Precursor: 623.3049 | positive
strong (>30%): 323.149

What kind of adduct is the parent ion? [2M+Na]+. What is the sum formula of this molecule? C16H20N4O2. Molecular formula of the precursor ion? C32H40N8NaO4+. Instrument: Bruker timsTOF Pro 2. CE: 60 eV. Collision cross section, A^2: 246.6.
